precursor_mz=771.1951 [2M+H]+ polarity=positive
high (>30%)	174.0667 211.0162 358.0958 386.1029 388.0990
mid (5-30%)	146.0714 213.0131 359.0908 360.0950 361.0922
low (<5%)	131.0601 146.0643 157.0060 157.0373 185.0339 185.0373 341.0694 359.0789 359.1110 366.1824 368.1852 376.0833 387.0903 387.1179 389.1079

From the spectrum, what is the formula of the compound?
C18H16ClN5O3
State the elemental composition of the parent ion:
C36H33Cl2N10O6+
What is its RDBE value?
13
Anyone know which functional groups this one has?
amide, benzene ring, aryl chloride
Output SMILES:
C1CCOc2cc(C(=O)Nc3cccc(-n4cnnn4)c3C)cc(Cl)c2O1
Instrument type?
Bruker timsTOF Pro 2
Collision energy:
20/40/60 eV combined
Collision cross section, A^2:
281.2
